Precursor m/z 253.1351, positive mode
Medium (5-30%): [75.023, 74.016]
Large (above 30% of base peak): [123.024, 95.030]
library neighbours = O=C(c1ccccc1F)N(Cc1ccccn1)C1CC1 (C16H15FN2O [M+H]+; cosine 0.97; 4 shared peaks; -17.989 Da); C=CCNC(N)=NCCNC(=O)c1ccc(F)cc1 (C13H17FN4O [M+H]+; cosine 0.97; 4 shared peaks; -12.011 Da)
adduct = [M+H]+
formula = C13H17FN2O2
fragments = 123.024 C7H4FO+; 95.030 C6H4F+; 75.023 C6H3+; 74.016 C6H2+
smiles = CC(C)(C)NC(=O)CNC(=O)c1ccc(F)cc1
name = N-tert-butyl-2-[(4-fluorophenyl)formamido]acetamide
instrument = Bruker timsTOF Pro 2
collision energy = 60 eV
ccs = 160.9
